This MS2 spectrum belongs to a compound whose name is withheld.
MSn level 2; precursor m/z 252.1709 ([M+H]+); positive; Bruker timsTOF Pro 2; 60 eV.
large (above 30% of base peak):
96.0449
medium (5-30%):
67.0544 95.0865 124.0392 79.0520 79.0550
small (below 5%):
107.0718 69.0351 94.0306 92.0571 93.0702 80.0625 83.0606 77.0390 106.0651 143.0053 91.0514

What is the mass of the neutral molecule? 251.1634
What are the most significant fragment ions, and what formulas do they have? 96.0449 C5H6NO+; 95.0865 C7H11+; 67.0544 C5H7+
Deduce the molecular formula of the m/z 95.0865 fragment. C7H11+
Predicted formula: C13H21N3O2
Best-matching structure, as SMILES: NCC(NC(=O)CCc1ccon1)C1CCCC1
